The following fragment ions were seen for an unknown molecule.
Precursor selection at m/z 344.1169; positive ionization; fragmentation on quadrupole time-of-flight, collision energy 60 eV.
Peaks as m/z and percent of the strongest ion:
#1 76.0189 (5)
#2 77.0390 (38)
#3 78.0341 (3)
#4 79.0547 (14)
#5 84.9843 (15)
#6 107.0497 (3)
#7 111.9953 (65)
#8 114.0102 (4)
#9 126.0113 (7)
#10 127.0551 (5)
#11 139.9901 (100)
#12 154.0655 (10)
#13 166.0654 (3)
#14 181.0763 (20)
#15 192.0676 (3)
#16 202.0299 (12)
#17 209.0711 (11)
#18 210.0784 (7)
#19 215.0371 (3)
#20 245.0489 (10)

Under [M+H]+, neutral M equals 344.1169 - 1.0073 = 343.1096 Da.
The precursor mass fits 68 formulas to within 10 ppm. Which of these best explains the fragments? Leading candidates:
C16H17N5O2S -2.0 ppm, 95%
C18H18ClN3O2 +2.5 ppm, 96%
C17H18N3O3P +3.0 ppm, 96%
Both C18H18ClN3O2 and C17H18N3O3P annotate the same product ions, yet the formula is C18H18ClN3O2 (+2.5 ppm, RDBE 11).
Here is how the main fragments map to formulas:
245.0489 C13H10ClN2O+, loss of C5H9NO
209.0711 C13H9N2O+, loss of C5H10ClNO
181.0763 C12H9N2+, loss of C6H10ClNO2
154.0655 C11H8N+, loss of C7H11ClN2O2
139.9901 C6H3ClNO+, loss of C12H16N2O
111.9953 C5H3ClN+, loss of C13H16N2O2
77.0390 C6H5+, loss of C12H14ClN3O2; phenyl
Cleavage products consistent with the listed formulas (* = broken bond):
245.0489 *c1ccc(C)c(NC(=O)c2ccncc2Cl)c1
209.0711 *c1ccc(C)c(NC(=O)c2ccncc2*)c1
139.9901 *C(=O)c1ccncc1Cl
111.9953 *c1ccncc1Cl
The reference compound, Cc1ccc(C(=O)NCC2CC2)cc1NC(=O)c1ccncc1Cl, has the formula C18H18ClN3O2.
